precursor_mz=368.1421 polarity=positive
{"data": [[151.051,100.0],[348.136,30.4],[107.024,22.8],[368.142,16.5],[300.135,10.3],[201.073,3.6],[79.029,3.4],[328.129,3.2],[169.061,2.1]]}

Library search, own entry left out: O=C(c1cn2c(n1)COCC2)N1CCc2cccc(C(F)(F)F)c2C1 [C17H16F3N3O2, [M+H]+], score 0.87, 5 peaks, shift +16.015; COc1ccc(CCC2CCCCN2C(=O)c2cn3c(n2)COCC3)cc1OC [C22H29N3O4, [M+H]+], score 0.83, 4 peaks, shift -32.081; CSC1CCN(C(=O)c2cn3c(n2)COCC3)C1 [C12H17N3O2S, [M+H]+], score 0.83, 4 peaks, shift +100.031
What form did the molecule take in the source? [M+H]+
State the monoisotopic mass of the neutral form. 367.1344
Which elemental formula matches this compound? C17H19F2N3O4
What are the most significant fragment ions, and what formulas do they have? 348.136 C17H19FN3O4+, 151.051 C7H7N2O2+, 107.024 C5H3N2O+
Determine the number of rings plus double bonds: 9
Connectivity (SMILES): COc1ccc(CCNC(=O)c2cn3c(n2)COCC3)cc1OC(F)F
Instrument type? Bruker timsTOF Pro 2
CE: 20/40/60 eV combined
CCS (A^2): 178.9
